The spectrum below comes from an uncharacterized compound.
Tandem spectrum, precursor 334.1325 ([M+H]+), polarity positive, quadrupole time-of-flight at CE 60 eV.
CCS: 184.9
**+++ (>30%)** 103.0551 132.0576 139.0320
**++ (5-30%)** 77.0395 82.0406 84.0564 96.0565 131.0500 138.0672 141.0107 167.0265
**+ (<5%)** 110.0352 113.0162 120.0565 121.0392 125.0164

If [M+H]+ is correct, the neutral compound is 334.1325 - 1.0073 = 333.1252 Da.
Elemental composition C17H20ClN3O2 (+2.5 ppm, RDBE 9), picked from 59 formulas within 10 ppm.
Fragment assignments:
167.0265 C9H8ClO+, loss of C8H13N3O
141.0107 C7H6ClO+, loss of C10H15N3O
139.0320 C8H8Cl+, loss of C9H13N3O2
131.0500 C9H7O+, loss of C8H14ClN3O
103.0551 C8H7+, loss of C9H14ClN3O2
84.0564 C3H6N3+, loss of C14H15ClO2
77.0395 C6H5+, loss of C11H16ClN3O2; phenyl
Here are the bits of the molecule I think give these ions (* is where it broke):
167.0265 *C1COc2ccc(Cl)cc2C1
131.0500 *c1ccc2c(c1)CC(*)CO2
84.0564 *Nc1cnn(*)c1
Verdict: CC(C)Cn1cc(NC(=O)C2COc3ccc(Cl)cc3C2)cn1 (formula C17H20ClN3O2).
